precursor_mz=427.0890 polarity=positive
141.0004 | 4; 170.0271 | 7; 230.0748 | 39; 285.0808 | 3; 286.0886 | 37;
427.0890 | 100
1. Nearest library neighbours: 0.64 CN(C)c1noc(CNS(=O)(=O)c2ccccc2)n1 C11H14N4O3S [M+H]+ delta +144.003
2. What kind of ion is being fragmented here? [M+H]+
3. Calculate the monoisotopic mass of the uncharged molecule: 426.0820
4. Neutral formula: C20H18N4O3S2
5. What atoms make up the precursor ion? C20H19N4O3S2+
6. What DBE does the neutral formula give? 14
7. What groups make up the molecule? sulfonamide, benzene ring, thiazole
8. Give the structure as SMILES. CCc1nc(-c2cccc(-c3noc(CNS(=O)(=O)c4ccccc4)n3)c2)cs1
9. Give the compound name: N-({3-[3-(2-ETHYL-1,3-THIAZOL-4-YL)PHENYL]-1,2,4-OXADIAZOL-5-YL}METHYL)BENZENESULFONAMIDE
10. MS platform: Orbitrap ID-X
11. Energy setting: NCE 20%
